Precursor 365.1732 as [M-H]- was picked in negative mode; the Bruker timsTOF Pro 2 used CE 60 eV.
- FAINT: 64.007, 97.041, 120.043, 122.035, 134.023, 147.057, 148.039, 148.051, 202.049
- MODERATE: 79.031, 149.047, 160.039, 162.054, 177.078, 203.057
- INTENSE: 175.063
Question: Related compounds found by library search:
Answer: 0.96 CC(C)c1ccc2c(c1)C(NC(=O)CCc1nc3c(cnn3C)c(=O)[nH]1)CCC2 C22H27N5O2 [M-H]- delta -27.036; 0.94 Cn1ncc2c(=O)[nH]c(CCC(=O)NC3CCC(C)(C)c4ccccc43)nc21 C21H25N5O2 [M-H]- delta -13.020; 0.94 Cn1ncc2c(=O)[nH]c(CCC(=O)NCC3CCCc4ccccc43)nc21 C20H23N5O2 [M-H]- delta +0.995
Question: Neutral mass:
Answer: 366.1804
Question: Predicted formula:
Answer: C19H22N6O2
Question: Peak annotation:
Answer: 203.057 C9H7N4O2-, 177.078 C8H9N4O-, 175.063 C8H7N4O-, 149.047 C6H5N4O-, 79.031 C4H3N2-
Question: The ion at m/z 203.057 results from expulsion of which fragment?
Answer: C10H14N2
Question: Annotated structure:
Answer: CN1Cc2ccccc2C(NC(=O)CCc2nc3c(cnn3C)c(=O)[nH]2)C1
